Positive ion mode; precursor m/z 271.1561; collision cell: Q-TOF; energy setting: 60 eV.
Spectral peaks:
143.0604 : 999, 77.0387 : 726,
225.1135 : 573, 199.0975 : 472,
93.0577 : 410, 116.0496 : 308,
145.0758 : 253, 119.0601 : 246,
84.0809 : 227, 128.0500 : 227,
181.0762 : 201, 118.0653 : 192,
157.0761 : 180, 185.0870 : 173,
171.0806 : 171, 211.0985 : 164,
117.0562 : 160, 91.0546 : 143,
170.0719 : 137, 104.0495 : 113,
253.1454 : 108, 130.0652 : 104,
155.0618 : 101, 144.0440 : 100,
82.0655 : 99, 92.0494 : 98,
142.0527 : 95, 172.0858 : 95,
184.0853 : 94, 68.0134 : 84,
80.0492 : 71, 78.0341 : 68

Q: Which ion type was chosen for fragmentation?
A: [M+H]+
Q: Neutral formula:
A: C15H18N4O
Q: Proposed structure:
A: OC1CCCN(c2cc(Nc3ccccc3)ncn2)C1
